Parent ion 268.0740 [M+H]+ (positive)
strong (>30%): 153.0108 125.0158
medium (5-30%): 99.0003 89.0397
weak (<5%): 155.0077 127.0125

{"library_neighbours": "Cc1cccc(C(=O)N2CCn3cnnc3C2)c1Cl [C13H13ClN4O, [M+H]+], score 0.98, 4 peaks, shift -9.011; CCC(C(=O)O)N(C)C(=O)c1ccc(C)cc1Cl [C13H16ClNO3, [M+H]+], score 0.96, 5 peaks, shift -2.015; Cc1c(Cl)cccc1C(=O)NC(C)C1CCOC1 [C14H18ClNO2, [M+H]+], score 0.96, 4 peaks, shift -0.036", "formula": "C13H14ClNO3", "groups": "carboxylic acid, amide, benzene ring, aryl chloride", "smiles": "C=CCN(CC(=O)O)C(=O)c1ccc(Cl)c(C)c1", "name": "2-[1-(4-chloro-3-methylphenyl)-N-(prop-2-en-1-yl)formamido]acetic acid", "instrument": "Bruker timsTOF Pro 2", "collision_energy": "stepped 20/40/60 eV", "ccs": "223.8"}
